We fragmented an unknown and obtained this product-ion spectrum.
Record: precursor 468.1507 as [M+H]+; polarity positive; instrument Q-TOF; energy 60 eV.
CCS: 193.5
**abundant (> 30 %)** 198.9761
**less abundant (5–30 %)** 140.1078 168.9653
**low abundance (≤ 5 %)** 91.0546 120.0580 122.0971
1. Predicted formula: C21H30BrN3O4
2. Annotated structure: CNC(=O)CN(Cc1cc(OC)ccc1Br)C(=O)CCC1CCN(C(C)=O)CC1
3. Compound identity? 3-(1-acetylpiperidin-4-yl)-N-[(2-bromo-5-methoxyphenyl)methyl]-N-[(methylcarbamoyl)methyl]propanamide
